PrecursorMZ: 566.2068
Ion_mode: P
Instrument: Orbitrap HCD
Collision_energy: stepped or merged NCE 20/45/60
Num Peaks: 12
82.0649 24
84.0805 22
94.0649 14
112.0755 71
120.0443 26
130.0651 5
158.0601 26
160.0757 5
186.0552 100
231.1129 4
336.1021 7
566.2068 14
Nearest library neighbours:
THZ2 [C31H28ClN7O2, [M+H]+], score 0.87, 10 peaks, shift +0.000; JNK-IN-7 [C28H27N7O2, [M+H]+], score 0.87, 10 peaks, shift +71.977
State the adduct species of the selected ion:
[M+H]+
Neutral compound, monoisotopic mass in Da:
565.1993
Formula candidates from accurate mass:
C31H28ClN7O2 (+0.4 ppm), C28H32Cl2F3N5 (+1.5 ppm), C25H38ClFNO8P (-2.2 ppm); 262 CHNOPSFCl formulas within 5 ppm
MolecularFormula:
C31H28ClN7O2
Main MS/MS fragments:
186.0552 C11H8NO2+; 160.0757 C10H10NO+; 158.0601 C10H8NO+; 120.0443 C7H6NO+; 112.0755 C6H10NO+; 94.0649 C6H8N+; 84.0805 C5H10N+; 82.0649 C5H8N+
Calc. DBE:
21
SMILES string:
N(c1cccc(NC(=O)c2ccc(NC(=O)C=CCN(C)C)cc2)c1)c1ncc(Cl)c(-c2c[nH]c3ccccc23)n1
Which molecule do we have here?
THZ1
